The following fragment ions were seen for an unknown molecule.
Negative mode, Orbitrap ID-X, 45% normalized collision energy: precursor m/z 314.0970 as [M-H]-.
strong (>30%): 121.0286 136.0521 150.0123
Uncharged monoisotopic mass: 315.1041
Identify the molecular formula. C16H17N3O2S
What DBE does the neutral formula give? 10
Structure, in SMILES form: COc1ccc(CCNc2ncnc3sccc23)cc1OC
Which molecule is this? N-[2-(3,4-dimethoxyphenyl)ethyl]thieno[2,3-d]pyrimidin-4-amine
